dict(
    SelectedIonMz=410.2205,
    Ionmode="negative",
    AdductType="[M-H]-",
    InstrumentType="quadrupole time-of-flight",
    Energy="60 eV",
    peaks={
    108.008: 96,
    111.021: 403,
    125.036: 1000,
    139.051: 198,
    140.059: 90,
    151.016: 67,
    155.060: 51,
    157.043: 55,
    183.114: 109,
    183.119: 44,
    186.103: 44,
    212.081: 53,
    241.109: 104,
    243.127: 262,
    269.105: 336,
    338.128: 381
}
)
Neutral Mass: 411.2270
Formula: C22H29N5O3
Fragments: 338.128 C17H16N5O3-; 269.105 C14H13N4O2-; 243.127 C13H15N4O-; 139.051 C6H7N2O2-; 111.021 C4H3N2O2-
Smiles: CCCC1(CCC)NC(=O)N(CC(=O)Nc2c(C)nn(-c3ccccc3)c2C)C1=O
